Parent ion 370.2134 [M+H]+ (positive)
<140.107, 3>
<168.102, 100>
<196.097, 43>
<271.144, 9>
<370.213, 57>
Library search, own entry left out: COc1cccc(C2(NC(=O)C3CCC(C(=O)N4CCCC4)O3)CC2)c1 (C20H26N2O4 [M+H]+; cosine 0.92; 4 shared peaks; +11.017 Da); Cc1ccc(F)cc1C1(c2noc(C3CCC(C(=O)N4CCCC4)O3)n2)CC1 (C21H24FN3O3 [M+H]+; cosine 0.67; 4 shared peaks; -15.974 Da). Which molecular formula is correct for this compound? C21H27N3O3. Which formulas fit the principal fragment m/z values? 271.144 C16H19N2O2+, 196.097 C10H14NO3+, 168.102 C9H14NO2+, 140.107 C8H14NO+. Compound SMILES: O=C(C1CCC(C(=O)N2CCN(C3CC3)c3ccccc32)O1)N1CCCC1. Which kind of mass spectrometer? Bruker timsTOF Pro 2. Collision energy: 20 eV. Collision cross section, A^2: 190.6.
